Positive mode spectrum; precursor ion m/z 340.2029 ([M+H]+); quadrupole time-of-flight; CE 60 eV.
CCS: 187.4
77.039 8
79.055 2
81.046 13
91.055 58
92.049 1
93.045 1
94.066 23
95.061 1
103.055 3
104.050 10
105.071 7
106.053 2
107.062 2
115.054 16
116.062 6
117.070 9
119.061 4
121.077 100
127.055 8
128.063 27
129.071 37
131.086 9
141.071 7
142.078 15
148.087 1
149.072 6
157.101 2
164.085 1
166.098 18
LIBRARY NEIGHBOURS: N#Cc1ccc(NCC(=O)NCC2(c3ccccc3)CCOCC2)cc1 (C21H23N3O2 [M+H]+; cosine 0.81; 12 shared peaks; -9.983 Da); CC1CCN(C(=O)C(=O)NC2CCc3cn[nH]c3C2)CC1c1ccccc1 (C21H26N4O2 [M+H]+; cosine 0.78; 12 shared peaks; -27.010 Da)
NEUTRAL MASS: 339.1947
CANDIDATE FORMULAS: C15H28F3N3S (+0.1 ppm), C14H31Cl2N5 (-0.1 ppm), C17H26FN3O3 (-0.6 ppm), C20H25N3O2 (+2.8 ppm), C15H25F4N3O (+6.6 ppm); 29 CHNOPSFCl formulas within 10 ppm
FORMULA: C20H25N3O2
FRAGMENTS: 166.098 C8H12N3O+, 142.078 C11H10+, 129.071 C10H9+, 128.063 C10H8+, 121.077 C7H9N2+, 115.054 C9H7+, 94.066 C6H8N+, 91.055 C7H7+
SMILES: O=C(NC(CC1CCOC1)c1ccccc1)C1CCn2cncc2C1
